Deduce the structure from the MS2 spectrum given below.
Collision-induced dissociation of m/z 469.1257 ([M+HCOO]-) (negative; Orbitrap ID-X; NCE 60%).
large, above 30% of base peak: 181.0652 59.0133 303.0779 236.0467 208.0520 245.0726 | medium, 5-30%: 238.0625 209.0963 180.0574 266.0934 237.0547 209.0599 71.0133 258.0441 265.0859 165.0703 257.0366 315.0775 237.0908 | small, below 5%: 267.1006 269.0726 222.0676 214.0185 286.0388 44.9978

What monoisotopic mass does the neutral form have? 424.1289. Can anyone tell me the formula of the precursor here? C22H26ClO9-. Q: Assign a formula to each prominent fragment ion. 303.0779 C17H16ClO3-, 245.0726 C15H14ClO-, 238.0625 C15H10O3-, 209.0963 C15H13O-, 208.0520 C14H8O2-, 181.0652 C13H9O-, 180.0574 C13H8O-, 59.0133 C2H3O2-. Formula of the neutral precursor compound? C21H25ClO7. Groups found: alcohol, benzene ring, aryl chloride. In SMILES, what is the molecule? CCOc1ccc(Cc2cc(C3(O)OC(CO)C(O)C(O)C3O)ccc2Cl)cc1. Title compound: Dapagliflozin impurity.
